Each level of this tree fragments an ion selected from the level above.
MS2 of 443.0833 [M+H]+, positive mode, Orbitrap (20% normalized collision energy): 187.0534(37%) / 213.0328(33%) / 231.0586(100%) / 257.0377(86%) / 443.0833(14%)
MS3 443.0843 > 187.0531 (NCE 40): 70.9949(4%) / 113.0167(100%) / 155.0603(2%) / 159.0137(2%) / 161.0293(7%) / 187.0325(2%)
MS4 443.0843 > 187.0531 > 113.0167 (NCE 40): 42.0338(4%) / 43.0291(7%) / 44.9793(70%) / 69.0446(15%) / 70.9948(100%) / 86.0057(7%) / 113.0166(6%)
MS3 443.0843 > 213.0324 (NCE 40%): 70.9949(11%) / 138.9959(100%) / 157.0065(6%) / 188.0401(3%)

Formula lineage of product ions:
C20H19N4O4S2+ -(C13H8N2O2S)-> C7H11N2O2S+ -(C3H6O2)-> C4H5N2S+
C20H19N4O4S2+ -(C12H10N2OS)-> C8H9N2O3S+
FORMULA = C20H18N4O4S2
SMILES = CCOC(=O)Cc1csc(NC(=O)c2sc3nc4ccc(OC)cc4cc3c2N)n1
